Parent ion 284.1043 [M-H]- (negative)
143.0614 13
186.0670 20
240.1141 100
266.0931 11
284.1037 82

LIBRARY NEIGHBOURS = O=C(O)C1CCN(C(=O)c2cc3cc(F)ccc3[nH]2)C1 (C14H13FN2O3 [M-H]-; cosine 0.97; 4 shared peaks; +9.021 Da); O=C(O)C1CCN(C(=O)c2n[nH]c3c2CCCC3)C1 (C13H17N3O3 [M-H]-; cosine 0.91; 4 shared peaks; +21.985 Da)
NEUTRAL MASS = 285.1113
CANDIDATE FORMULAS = C15H15N3O3 (+0.8 ppm), C8H21ClN5O2P (-2.0 ppm), C12H22ClF2NS (-4.8 ppm), C8H20N3O6P (+9.1 ppm); 29 CHNOPSFCl formulas within 10 ppm
FORMULA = C15H15N3O3
PRECURSOR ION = C15H14N3O3-
NEUTRAL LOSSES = CO2 (carbon dioxide) to 240.1141
SMILES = O=C(O)C1CCN(C(=O)c2cc(-c3ccccc3)[nH]n2)C1
INSTRUMENT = Bruker timsTOF Pro 2
COLLISION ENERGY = 20 eV
CCS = 169.9
